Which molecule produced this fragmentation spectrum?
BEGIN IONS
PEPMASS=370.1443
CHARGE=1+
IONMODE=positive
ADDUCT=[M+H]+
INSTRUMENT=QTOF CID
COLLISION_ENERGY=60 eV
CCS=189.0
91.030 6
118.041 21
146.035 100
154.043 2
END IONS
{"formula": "C19H20ClN5O", "name": "N-{[1-(5-chloro-2-methylphenyl)pyrrolidin-3-yl]methyl}pyrazolo[1,5-a]pyrimidine-3-carboxamide", "smiles": "Cc1ccc(Cl)cc1N1CCC(CNC(=O)c2cnn3cccnc23)C1"}
